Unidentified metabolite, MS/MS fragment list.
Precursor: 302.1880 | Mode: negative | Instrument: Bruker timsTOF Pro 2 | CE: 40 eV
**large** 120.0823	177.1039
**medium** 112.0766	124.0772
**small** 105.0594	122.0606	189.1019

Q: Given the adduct [M-H]-, what is the neutral mass? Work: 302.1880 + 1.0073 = 303.1953 Da.
10 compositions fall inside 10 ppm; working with C17H25N3O2 (+2.0 ppm; RDBE 7).
Observed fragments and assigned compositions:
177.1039 C10H13N2O-, loss of C7H11NO
124.0772 C7H10NO-, loss of C10H14N2O
122.0606 C7H8NO-, loss of C10H16N2O
120.0823 C8H10N-, loss of C9H14N2O2
112.0766 C6H10NO-, loss of C11H14N2O
Final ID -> CCc1cccc(NC(=O)CN2CCCC(C(=O)NC)C2)c1 | C17H25N3O2
